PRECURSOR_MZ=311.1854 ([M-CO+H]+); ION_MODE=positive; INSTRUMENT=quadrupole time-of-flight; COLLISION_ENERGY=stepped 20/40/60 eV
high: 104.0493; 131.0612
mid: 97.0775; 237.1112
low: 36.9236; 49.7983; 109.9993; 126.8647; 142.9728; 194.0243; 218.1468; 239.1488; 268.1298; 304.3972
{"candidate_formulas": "C11H23F5N4O2 (-3.2 ppm), C12H27N4O5P (+3.3 ppm), C19H22N4O2 (-3.7 ppm), C11H23FN6O5 (+4.9 ppm), C16H25F3O4 (+7.5 ppm); 37 CHNOPSFCl formulas within 10 ppm", "formula": "C19H22N4O2", "fragments": "131.0612 C8H7N2+; 104.0493 C7H6N+; 97.0775 C5H9N2+", "smiles": "CNC(=O)c1ccc(C(=O)N2CCN(C)CC2c2ccccc2)cn1"}
